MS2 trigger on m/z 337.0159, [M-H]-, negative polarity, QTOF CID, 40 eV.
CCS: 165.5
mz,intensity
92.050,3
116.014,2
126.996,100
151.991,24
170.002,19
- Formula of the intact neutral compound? C15H12Cl2N2O3
- Annotated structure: O=C(N)CNC(=O)c1c(Cl)cccc1Oc1ccccc1Cl
